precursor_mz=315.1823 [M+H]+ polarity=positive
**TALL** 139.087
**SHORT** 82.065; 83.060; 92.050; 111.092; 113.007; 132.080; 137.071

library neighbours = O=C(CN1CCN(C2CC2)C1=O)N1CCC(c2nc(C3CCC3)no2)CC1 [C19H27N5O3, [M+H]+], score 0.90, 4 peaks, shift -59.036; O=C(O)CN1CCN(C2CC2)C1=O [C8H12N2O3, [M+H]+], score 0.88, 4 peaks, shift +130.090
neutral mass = 314.1743
formula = C17H22N4O2
fragments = 139.087 C7H11N2O+
smiles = C(C(=O)N1CCCC1c1cccnc1)N1CCN(C2CC2)C1=O
instrument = Bruker timsTOF Pro 2
collision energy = 40 eV
ccs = 170.9
